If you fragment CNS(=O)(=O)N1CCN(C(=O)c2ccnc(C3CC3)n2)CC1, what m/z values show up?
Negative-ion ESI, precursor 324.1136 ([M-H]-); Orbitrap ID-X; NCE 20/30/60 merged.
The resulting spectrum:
# HIGH, >30%
231.1243, 324.1129
# MID, 5-30%
41.9981, 63.9619, 64.9697, 91.0296, 93.9962, 111.0558, 119.0609, 147.0227, 188.0821
# LOW, <5%
52.0188, 109.0072, 135.0227, 137.0714, 176.0821
